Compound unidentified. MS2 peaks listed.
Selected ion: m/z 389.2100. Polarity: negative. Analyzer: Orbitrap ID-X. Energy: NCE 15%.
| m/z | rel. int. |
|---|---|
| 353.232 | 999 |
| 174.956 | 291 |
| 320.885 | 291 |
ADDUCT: [M+Cl]-
FORMULA: C20H34O5
SMILES: CCCCCC(O)C=CC1C(O)CC(O)C1CC=CCCCC(=O)O
NAME: (Z)-7-[(1R,3R,5S)-3,5-dihydroxy-2-[(E,3S)-3-hydroxyoct-1-enyl]cyclopentyl]hept-5-enoic acid
